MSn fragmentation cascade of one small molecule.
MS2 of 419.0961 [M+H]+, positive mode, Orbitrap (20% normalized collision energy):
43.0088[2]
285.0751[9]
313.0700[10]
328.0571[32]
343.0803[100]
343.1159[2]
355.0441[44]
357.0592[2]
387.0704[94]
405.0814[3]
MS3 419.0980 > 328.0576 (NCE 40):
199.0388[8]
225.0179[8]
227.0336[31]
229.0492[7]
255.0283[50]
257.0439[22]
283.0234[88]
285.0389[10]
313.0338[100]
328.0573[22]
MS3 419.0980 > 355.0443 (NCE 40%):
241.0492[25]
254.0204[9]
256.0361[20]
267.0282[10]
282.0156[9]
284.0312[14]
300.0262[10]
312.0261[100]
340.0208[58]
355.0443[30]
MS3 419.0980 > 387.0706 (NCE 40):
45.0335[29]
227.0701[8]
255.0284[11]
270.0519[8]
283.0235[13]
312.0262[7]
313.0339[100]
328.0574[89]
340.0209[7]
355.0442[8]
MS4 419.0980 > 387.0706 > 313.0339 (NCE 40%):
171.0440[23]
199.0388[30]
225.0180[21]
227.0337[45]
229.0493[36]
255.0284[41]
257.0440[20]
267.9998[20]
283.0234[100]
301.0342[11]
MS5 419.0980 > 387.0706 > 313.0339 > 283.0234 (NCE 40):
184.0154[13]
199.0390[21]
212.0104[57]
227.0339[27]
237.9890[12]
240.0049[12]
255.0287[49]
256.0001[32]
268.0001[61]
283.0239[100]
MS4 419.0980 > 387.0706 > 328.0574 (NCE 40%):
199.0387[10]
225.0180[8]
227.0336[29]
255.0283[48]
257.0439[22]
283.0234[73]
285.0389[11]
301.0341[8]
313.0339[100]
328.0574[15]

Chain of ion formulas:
C20H19O10+ -(C3H7O3)-> C17H12O7+
C20H19O10+ -(C2H8O2)-> C18H11O8+
C20H19O10+ -(CH4O)-> C19H15O9+ -(C3H6O2)-> C16H9O7+ -(CH2O)-> C15H7O6+
C20H19O10+ -(CH4O)-> C19H15O9+ -(C2H3O2)-> C17H12O7+
Predicted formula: C20H18O10
Best-matching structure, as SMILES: COC(=O)c1cc(OC)c2c(c1-c1c(C(=O)OC)cc(OC)c3c1OCO3)OCO2
Identify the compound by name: Bifendate
